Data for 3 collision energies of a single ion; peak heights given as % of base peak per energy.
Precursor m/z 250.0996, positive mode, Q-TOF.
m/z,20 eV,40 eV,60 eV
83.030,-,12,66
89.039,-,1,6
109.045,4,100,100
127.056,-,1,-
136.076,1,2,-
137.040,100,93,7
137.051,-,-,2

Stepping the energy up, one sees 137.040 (C8H6FO+) lose its lead to 109.045 (C7H6F+).
adduct: [M+H]+
fragments: 137.040 C8H6FO+; 109.045 C7H6F+
formula: C12H12FN3O2
smiles: Cc1nc(CNC(=O)c2ccc(F)c(C)c2)no1
